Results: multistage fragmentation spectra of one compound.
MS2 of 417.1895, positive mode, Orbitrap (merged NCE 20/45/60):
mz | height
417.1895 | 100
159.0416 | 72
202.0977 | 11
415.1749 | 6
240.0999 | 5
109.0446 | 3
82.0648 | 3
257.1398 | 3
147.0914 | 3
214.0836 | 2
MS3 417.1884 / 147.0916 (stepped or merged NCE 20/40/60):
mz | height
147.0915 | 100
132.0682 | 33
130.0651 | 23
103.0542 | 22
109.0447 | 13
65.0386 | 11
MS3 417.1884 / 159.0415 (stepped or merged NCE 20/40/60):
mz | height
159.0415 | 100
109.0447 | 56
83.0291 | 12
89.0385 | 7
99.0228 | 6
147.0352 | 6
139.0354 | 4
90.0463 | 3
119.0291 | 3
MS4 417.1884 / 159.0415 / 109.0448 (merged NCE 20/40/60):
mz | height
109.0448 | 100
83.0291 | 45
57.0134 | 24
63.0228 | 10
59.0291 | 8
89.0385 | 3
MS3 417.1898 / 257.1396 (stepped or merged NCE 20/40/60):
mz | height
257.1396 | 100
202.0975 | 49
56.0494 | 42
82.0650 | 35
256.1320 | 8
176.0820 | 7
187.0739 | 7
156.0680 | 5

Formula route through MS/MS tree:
C22H24F3N4O+, minus C14H18N4O gives C8H6F3+, minus CF2 gives C7H6F+
C22H24F3N4O+, minus C8H7F3 gives C14H17N4O+
ADDUCT: [M+H]+
FORMULA: C22H23F3N4O
SMILES: Cn1nc(C2CCN(Cc3cccc(C(F)(F)F)c3)CC2)n(-c2ccccc2)c1=O
